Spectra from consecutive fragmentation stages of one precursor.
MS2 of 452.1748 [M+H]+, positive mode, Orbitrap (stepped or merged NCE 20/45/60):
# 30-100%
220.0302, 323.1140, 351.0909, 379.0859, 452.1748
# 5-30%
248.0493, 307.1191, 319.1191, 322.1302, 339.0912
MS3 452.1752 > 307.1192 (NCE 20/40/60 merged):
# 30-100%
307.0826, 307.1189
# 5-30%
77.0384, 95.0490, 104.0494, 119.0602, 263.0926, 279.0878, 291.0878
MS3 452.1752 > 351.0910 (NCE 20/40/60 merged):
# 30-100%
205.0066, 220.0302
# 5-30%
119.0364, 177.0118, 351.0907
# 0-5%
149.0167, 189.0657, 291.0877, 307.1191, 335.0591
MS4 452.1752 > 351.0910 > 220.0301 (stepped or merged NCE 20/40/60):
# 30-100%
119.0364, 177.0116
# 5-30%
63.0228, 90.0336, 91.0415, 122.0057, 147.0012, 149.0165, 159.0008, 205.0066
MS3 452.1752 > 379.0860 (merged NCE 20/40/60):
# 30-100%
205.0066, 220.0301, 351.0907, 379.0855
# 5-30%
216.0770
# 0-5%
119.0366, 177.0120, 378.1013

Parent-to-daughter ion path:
C23H26N5O3S+ -(C6H11NOS)-> C17H15N4O2+
C23H26N5O3S+ -(C5H11NO)-> C18H15N4O2S+
C23H26N5O3S+ -(C4H11N)-> C19H15N4O3S+
- What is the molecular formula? C23H25N5O3S
- Inferred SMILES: CCC(C)NC(=O)CSc1nc2cc(OC)c(OC)cc2c2nc(-c3ccccc3)nn12
